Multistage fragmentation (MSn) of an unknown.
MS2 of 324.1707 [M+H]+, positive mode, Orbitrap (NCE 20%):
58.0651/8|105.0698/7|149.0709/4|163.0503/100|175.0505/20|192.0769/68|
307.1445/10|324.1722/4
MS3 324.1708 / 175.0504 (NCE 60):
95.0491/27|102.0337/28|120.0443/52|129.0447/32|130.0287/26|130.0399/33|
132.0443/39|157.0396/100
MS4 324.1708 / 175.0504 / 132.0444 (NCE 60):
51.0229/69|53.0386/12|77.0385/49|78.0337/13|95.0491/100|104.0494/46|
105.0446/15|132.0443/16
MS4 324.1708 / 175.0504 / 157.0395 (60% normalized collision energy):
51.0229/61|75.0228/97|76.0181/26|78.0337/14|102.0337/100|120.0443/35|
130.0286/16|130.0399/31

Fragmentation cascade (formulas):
C19H22N3O2+, minus C10H15N gives C9H7N2O2+, minus CHNO gives C8H6NO+
C19H22N3O2+, minus C10H15N gives C9H7N2O2+, minus H2O gives C9H5N2O+
Formula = C19H21N3O2
Smiles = CC1(C)CN(C(=O)Nc2cccc(C(N)=O)c2)C1c1ccccc1
